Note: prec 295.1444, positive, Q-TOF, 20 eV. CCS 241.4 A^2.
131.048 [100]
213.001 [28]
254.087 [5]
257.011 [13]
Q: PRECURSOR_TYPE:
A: [M+H]+
Q: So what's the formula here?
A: C18H18N2O2
Q: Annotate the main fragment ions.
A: 131.048 C9H7O+
Q: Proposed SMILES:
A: CCc1ccnc(C(=O)N(C)Cc2cc3ccccc3o2)c1
Q: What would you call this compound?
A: N-[(1-benzofuran-2-yl)methyl]-4-ethyl-N-methylpyridine-2-carboxamide
